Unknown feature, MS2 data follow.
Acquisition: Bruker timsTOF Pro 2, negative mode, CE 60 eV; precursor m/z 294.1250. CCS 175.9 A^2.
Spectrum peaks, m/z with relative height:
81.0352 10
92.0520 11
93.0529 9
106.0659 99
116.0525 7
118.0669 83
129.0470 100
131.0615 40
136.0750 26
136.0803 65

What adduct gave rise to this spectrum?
[M-H]-
Predicted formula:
C17H17N3O2
Predicted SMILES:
O=C(Cc1c[nH]c2ncccc12)Nc1ccc(CCO)cc1
Identify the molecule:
N-[4-(2-hydroxyethyl)phenyl]-2-{1H-pyrrolo[2,3-b]pyridin-3-yl}acetamide
